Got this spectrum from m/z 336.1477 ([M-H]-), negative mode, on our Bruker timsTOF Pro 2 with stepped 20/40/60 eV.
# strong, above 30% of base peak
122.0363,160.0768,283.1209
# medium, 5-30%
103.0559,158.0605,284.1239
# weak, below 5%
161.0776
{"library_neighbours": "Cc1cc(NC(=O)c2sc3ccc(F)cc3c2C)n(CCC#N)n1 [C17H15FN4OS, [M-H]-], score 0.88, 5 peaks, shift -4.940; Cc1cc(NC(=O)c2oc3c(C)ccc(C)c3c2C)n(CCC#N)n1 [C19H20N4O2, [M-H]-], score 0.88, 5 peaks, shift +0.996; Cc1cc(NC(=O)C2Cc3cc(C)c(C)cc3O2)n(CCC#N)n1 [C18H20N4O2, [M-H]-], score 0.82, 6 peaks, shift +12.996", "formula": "C18H19N5O2", "fragments": "283.1209 C15H15N4O2-, 160.0768 C10H10NO-, 158.0605 C10H8NO-, 122.0363 C5H4N3O-, 103.0559 C8H7-", "smiles": "Cc1cc(NC(=O)C2CN(C)C(=O)c3ccccc32)nn1CCC#N"}
